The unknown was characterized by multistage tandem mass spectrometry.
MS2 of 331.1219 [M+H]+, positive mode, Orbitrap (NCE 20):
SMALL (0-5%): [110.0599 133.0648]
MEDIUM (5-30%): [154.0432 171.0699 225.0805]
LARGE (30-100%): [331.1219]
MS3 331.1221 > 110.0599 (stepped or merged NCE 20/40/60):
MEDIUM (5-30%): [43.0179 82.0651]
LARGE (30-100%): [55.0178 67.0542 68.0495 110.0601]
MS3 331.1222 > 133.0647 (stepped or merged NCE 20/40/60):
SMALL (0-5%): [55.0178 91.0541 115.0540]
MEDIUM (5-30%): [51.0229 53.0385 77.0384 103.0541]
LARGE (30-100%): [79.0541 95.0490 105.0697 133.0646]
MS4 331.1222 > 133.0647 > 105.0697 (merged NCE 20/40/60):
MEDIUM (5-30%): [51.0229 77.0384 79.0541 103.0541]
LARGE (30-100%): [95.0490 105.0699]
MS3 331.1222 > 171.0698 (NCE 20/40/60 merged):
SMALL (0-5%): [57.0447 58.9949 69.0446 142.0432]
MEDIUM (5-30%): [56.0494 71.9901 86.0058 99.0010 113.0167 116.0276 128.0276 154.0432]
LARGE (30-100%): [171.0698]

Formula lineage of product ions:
C16H19N4O2S+ -(C10H11N3OS)-> C6H8NO+
C16H19N4O2S+ -(C7H10N4OS)-> C9H9O+ -(CO)-> C8H9+
C16H19N4O2S+ -(C10H8O2)-> C6H11N4S+
Formula	C16H18N4O2S
Smiles	C1CC(C(=O)NC2CN(c3nnc(C)s3)C2)Oc2ccccc21
